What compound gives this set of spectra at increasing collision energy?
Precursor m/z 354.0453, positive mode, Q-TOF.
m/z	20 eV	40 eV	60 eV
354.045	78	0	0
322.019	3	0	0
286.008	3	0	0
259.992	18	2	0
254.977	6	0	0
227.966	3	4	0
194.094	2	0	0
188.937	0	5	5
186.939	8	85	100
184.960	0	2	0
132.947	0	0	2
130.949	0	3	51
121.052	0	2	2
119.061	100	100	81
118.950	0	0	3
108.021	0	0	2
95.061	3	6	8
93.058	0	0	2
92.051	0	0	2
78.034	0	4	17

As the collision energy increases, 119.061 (C7H7N2+) gives way to 186.939 (C6H4BrO2+) as the dominant ion.
{"adduct": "[M+H]+", "fragments": "259.992 C9H11BrNO3+, 186.939 C6H4BrO2+, 130.949 C4H4Br+, 119.061 C7H7N2+, 78.034 C5H4N+", "formula": "C14H16BrN3O3", "smiles": "COC1CC(c2ncc[nH]2)N(C(=O)c2oc(Br)cc2C)C1"}
